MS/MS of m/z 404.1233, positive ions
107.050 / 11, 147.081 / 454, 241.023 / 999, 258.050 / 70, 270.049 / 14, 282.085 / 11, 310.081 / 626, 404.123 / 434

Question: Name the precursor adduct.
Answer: [M+H]+
Question: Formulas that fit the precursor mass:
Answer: C23H18FN3OS (+1.4 ppm), C16H26N3O3PS2 (+1.7 ppm), C20H16F3N3O3 (+4.1 ppm), C19H24ClF2NO2S (-6.0 ppm), C15H19F2N5O4S (+8.5 ppm); 163 CHNOPSFCl formulas within 10 ppm
Question: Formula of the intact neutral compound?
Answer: C20H16F3N3O3
Question: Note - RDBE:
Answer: 13
Question: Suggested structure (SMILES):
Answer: c1(O)ccc(C2CCCN2C(=O)c2cccc(-c3noc(C(F)(F)F)n3)c2)cc1
Question: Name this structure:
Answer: 4-(1-{3-[5-(trifluoromethyl)-1,2,4-oxadiazol-3-yl]benzoyl}pyrrolidin-2-yl)phenol
Question: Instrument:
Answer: Bruker timsTOF Pro 2
Question: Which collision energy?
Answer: 20 eV
